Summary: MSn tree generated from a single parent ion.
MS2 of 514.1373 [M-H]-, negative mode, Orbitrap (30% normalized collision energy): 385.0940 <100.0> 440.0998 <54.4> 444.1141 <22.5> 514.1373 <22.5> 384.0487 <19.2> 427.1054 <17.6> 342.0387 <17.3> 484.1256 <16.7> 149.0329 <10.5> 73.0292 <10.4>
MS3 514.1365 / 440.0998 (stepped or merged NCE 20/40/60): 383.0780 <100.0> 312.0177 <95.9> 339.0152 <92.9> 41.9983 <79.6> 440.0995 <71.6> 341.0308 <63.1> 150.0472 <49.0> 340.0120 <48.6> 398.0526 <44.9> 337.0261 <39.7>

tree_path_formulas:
C21H23F3N5O5S-, minus FH7O3 gives C21H16F2N5O2S-
{"formula": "C21H24F3N5O5S", "smiles": "Cc1[nH]nc(C(F)(F)F)c1Cc1sc2c(c1C(=O)N1CC(C)(O)CO1)c(=O)n(C)c(=O)n2C(C)C"}
